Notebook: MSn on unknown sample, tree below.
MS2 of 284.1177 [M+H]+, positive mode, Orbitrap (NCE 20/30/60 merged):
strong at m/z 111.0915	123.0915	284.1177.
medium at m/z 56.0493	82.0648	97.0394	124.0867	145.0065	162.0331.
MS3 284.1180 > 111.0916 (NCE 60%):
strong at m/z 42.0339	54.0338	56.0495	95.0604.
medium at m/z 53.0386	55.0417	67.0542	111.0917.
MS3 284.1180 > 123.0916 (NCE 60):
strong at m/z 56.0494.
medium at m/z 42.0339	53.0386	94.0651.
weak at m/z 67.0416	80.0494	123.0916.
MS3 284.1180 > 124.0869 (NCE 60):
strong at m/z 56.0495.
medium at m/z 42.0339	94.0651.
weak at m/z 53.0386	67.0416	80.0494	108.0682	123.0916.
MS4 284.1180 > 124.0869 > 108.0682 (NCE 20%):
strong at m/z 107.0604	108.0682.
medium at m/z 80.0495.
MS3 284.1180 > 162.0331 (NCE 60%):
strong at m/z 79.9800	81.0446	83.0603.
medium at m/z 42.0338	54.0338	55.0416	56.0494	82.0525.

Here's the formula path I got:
C11H18N5O2S+ -(C5H7N3O2S)-> C6H11N2+
C11H18N5O2S+ -(C4H7N3O2S)-> C7H11N2+
C11H18N5O2S+ -(C5H8N2O2S)-> C6H10N3+ -(H2N)-> C6H8N2+
C11H18N5O2S+ -(C7H10N2)-> C4H8N3O2S+
1. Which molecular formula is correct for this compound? C11H17N5O2S
2. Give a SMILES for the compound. Cc1nn(C)c(C)c1CNS(=O)(=O)c1ccnn1C
